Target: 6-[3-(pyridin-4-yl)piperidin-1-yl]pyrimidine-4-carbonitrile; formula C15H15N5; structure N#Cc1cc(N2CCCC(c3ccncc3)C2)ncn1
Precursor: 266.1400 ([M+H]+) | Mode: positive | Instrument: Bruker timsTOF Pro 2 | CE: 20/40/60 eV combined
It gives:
77.0395;3.6[C6H5+] 79.0426;3.0[C5H5N+] 91.0547;4.5[C7H7+] 93.0578;4.0[C6H7N+] 104.0504;6.5[C7H6N+] 105.0576;3.7[C7H7N+] 106.0659;3.3[C7H8N+] 117.0580;11.5[C8H7N+] 118.0655;11.7[C8H8N+] 120.0814;100.0[C8H10N+] 130.0658;20.5[C9H8N+] 132.0813;10.1[C9H10N+] 144.0812;5.2[C10H10N+] 146.0970;14.4[C10H12N+] 147.0673;3.4[C7H7N4+] 266.1408;90.7[C15H16N5+]
CCS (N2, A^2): 169.8
